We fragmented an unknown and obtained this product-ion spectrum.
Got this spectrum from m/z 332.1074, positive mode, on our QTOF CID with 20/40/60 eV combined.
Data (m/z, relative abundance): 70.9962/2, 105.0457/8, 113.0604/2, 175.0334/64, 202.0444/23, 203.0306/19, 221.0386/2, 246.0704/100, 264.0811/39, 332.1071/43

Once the [M+H]+ adduct is accounted for, M = 332.1074 - 1.0073 = 331.1001 Da.
Formula: C16H17N3O3S, +3.2 ppm, RDBE 10 (one of 68 candidates at 10 ppm).
Top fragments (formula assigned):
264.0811 C12H14N3O2S+, loss of C4H4O
246.0704 C12H12N3OS+, loss of C4H6O2
202.0444 C10H8N3S+, loss of C6H10O3
175.0334 C9H7N2S+, loss of C7H11NO3
Answer: C16H17N3O3S, O=C(Cc1csc(-c2ccccn2)n1)NCCOC(=O)C1CC1
